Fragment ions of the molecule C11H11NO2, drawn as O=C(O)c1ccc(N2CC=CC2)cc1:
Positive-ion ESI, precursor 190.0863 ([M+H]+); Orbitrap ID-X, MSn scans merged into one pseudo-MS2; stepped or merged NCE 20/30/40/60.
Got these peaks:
large (>30%): [65.0385, 144.0806, 148.0391, 172.0755, 190.0859]
medium (5-30%): [51.0229, 75.0228, 77.0384, 91.0542, 95.0491, 103.0416, 104.0493, 115.0542, 117.0698, 121.0284, 130.0652, 143.0730, 146.0962]
